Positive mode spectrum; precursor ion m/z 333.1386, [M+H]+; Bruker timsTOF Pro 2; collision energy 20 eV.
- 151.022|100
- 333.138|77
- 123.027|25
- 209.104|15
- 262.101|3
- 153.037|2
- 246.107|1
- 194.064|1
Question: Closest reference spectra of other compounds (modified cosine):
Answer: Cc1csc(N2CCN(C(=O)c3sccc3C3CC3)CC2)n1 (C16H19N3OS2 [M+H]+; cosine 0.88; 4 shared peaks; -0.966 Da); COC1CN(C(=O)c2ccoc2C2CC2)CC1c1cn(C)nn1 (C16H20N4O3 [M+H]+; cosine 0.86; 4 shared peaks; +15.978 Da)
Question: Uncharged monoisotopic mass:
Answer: 332.1307
Question: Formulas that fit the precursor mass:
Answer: C16H26ClO3P (+1.5 ppm), C16H20N4O2S (+1.9 ppm), C10H23Cl2FN6O (+5.7 ppm), C13H26F2O3S2 (+6.6 ppm), C15H25Cl2F3 (+8.4 ppm); 65 CHNOPSFCl formulas within 10 ppm
Question: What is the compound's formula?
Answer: C16H20N4O2S
Question: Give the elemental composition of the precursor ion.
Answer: C16H21N4O2S+
Question: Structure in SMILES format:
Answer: C1COC(c2nc(CC)n[nH]2)CN1C(=O)c1sccc1C1CC1
